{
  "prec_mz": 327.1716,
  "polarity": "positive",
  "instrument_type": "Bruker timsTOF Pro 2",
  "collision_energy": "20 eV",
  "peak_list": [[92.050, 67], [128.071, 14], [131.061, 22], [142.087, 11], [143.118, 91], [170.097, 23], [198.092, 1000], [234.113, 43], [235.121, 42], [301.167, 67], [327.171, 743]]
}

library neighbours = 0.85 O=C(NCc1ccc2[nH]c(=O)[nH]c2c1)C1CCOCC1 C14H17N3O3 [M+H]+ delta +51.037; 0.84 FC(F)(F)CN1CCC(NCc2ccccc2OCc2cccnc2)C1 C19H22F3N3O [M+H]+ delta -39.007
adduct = [M+H]+
neutral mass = 326.1630
formula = C19H22N2O3
fragments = 234.113 C13H16NO3+, 198.092 C13H12NO+, 92.050 C6H6N+
smiles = O=C(O)C1CCN(Cc2ccccc2OCc2cccnc2)CC1
